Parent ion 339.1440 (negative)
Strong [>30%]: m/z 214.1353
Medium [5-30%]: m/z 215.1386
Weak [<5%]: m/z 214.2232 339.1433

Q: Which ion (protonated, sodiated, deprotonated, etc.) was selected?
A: [M-H]-
Q: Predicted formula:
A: C16H19F3N4O
Q: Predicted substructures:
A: urea, benzene ring, piperidine, imidazole, trifluoromethyl
Q: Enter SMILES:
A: Cc1ccc2[nH]c(C3CCCN(C(=O)NCC(F)(F)F)C3)nc2c1
Q: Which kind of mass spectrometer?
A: Bruker timsTOF Pro 2
Q: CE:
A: 20 eV
Q: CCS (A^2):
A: 176.3
